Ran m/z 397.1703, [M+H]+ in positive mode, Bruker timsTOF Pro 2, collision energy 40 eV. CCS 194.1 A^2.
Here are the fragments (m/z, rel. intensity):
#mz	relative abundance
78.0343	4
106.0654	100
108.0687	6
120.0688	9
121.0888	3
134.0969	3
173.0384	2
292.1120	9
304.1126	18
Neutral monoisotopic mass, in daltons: 396.1620. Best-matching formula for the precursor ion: C21H25N4O2S+. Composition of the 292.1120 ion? C14H18N3O2S+. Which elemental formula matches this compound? C21H24N4O2S. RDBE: 12. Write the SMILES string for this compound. CCN(c1ccccc1)S(=O)(=O)c1ccc(N(C)CCc2ccccn2)nc1.
